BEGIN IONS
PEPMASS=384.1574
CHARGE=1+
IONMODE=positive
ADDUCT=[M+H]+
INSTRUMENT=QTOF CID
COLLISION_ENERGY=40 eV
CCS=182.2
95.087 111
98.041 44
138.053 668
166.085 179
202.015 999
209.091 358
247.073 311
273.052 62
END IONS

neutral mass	383.1490
formula	C15H24F3N3O3S
smiles	CN(C)S(=O)(=O)C1CN(C(=O)NCC2=CCCCC2)CC1C(F)(F)F
name	(3S,4S)-N-[(cyclohex-1-en-1-yl)methyl]-3-(dimethylsulfamoyl)-4-(trifluoromethyl)pyrrolidine-1-carboxamide
